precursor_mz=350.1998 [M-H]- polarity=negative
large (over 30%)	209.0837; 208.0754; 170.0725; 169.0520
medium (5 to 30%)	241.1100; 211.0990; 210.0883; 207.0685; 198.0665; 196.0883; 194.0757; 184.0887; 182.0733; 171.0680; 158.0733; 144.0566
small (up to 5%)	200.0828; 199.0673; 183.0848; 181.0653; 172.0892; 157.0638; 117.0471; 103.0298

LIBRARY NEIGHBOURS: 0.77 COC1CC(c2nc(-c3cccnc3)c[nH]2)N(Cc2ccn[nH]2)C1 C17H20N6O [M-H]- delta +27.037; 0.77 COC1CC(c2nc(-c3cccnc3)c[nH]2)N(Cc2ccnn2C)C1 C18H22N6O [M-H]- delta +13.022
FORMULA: C20H25N5O
FRAGMENTS: 209.0837 C12H9N4-, 198.0665 C11H8N3O-, 196.0883 C12H10N3-, 184.0887 C11H10N3-, 171.0680 C9H7N4-, 170.0725 C10H8N3-, 169.0520 C9H5N4-, 144.0566 C8H6N3-
SMILES: CCn1cccc1CN1CC(OC)CC1c1nc(-c2cccnc2)c[nH]1
INSTRUMENT: Bruker timsTOF Pro 2
COLLISION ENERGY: 60 eV
CCS: 198.2
